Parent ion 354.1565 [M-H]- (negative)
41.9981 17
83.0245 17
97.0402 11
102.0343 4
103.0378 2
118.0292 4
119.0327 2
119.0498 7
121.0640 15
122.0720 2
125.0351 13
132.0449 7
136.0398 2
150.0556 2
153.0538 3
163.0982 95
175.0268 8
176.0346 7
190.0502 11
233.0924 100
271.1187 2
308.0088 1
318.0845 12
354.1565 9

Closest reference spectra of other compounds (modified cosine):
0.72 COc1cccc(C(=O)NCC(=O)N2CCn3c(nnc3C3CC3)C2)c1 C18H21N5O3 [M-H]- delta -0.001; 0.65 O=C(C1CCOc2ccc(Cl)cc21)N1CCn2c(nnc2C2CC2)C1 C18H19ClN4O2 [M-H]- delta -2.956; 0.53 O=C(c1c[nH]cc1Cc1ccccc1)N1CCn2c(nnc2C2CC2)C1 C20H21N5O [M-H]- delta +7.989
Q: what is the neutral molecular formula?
C18H21N5O3
Diagnostic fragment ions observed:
41.9981 = cyanate
Structure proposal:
COc1ccccc1C(=O)NCC(=O)N1CCn2c(nnc2C2CC2)C1
MS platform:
Orbitrap ID-X
Collision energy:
stepped or merged NCE 20/30/60
